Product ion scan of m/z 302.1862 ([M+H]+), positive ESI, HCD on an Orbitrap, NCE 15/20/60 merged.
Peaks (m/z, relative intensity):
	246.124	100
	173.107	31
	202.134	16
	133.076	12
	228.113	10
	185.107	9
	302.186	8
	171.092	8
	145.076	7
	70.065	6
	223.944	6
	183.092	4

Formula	C17H23N3O2
Name	tert-butyl 3-(1-methyl-1H-1,3-benzodiazol-2-yl)pyrrolidine-1-carboxylate
Smiles	Cn1c(C2CCN(C(=O)OC(C)(C)C)C2)nc2ccccc21
